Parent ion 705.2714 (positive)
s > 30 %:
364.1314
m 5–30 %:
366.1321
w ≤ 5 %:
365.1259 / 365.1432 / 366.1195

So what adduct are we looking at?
[2M+Na]+
What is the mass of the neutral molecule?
341.1409
Top-ranked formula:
C15H23N3O4S
MS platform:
Bruker timsTOF Pro 2
Collision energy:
40 eV
CCS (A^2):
248.2
